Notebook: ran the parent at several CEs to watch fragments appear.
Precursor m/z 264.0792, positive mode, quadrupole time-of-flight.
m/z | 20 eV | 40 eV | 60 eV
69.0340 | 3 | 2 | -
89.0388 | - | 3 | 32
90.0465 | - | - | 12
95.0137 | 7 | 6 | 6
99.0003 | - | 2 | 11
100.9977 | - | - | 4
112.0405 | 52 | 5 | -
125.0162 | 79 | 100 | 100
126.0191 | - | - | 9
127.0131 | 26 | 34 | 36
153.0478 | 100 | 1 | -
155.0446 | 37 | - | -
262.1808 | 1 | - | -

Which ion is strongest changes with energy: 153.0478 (C9H10Cl+) at the low end, 125.0162 (C7H6Cl+) at the high end.
adduct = [M+H]+
fragments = 153.0478 C9H10Cl+; 125.0162 C7H6Cl+; 112.0405 C5H6NO2+; 90.0465 C7H6+; 89.0388 C7H5+
formula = C14H14ClNO2
smiles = CCC(NC(=O)c1ccoc1)c1ccc(Cl)cc1
name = N-[1-(4-chlorophenyl)propyl]furan-3-carboxamide
